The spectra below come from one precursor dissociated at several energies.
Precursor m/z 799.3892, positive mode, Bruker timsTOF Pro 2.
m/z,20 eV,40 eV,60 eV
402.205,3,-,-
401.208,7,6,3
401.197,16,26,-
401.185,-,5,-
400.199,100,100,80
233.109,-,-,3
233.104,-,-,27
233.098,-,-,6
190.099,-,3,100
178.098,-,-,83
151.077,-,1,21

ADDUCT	[2M+H]+
FRAGMENTS	233.104 C11H13N4O2+, 190.099 C10H12N3O+, 178.098 C9H12N3O+, 151.077 C9H11O2+
FORMULA	C20H25N5O4
SMILES	COc1ccc(CNC(=O)NCc2c(C)nc3c(c2C)c(=O)[nH]n3C)cc1OC
NAME	1-[(3,4-dimethoxyphenyl)methyl]-3-({1,4,6-trimethyl-3-oxo-1H,2H,3H-pyrazolo[3,4-b]pyridin-5-yl}methyl)urea
